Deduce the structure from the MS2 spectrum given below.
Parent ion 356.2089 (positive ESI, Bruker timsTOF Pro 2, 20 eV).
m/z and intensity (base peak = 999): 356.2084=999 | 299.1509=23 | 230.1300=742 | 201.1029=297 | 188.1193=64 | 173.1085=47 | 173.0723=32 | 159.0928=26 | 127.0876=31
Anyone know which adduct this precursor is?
[M+H]+
Exact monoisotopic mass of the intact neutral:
355.2008
What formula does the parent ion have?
C19H26N5O2+
Fragment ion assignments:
230.1300 C13H16N3O+, 201.1029 C12H13N2O+, 188.1193 C11H14N3+, 173.1085 C11H13N2+, 173.0723 C10H9N2O+
Ion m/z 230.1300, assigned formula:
C13H16N3O+
What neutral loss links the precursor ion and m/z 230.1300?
C6H10N2O
Chemical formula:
C19H25N5O2
Unsaturation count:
10
Detected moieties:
lactam; secondary amine; pyridine
Please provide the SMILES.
c1(C2C(NCc3nc(C(C)(C)C)no3)CC(=O)N2C2CC2)cccnc1
